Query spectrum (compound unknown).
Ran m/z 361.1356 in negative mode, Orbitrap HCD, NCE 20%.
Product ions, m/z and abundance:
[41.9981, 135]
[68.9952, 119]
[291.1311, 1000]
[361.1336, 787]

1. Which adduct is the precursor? [M-H]-
2. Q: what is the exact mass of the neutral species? 362.1429
3. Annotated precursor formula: C14H19F6N2O2-
4. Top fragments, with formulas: 291.1311 C11H17F6N2-; 68.9952 CF3-; 41.9981 CNO-
5. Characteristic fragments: 41.9981 = cyanate
6. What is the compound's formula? C14H20F6N2O2
7. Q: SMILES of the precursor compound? O=C(NC1CC(C)(C)CC(C)(CNC(=O)C(F)(F)F)C1)C(F)(F)F
